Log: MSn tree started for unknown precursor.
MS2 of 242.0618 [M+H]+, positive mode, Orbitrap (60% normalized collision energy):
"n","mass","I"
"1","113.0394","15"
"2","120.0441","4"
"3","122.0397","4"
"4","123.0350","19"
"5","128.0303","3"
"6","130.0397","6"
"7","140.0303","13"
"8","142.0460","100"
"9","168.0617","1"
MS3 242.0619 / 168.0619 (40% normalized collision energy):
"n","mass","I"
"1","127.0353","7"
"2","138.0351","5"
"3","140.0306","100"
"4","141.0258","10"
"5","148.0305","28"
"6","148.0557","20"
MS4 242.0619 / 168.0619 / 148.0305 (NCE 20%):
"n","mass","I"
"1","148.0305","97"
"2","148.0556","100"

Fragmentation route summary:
C11H10F2NO3+, minus C2H2O3 gives C9H8F2N+
{"formula": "C11H9F2NO3", "smiles": "O=C(O)C1CC(=O)N(c2c(F)cccc2F)C1"}
